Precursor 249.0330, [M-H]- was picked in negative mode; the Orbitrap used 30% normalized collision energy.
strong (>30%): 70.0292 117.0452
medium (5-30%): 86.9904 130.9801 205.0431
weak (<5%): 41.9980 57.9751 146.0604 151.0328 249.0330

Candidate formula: C11H10N2O3S
Predicted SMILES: O=C(O)CC1SC(Nc2ccccc2)=NC1=O
